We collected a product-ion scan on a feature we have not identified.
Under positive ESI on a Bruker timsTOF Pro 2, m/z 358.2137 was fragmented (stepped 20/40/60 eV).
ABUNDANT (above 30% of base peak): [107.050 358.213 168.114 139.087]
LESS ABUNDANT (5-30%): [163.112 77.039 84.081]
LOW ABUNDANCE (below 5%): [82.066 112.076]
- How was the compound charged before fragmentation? [M+H]+
- Candidate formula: C20H27N3O3
- What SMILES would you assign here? Cc1noc(C2CCCN(C(=O)Cc3ccc(OCC(C)C)cc3)C2)n1
